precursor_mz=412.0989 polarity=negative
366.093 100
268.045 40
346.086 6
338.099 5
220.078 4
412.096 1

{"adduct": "[M+HCOO]-", "formula": "C16H18FN3O4S", "precursor_ion": "C17H19FN3O6S-", "neutral_losses": "CH2O2 (formic acid from the adduct) to 366.093", "smiles": "O=C1CN(S(=O)(=O)c2ccc(C(=O)N3CCC=C(F)C3)cc2)CCN1", "instrument": "Bruker timsTOF Pro 2", "collision_energy": "20 eV", "ccs": "182.9"}
